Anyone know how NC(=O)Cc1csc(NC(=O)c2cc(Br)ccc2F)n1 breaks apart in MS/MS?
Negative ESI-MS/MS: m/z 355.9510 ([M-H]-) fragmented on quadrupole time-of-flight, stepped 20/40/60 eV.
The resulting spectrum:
LARGE (30-100%): 355.9509 292.9377 240.9422 78.9197
MEDIUM (5-30%): 312.9451 250.9281
SMALL (0-5%): 252.9297 213.0103 172.9403
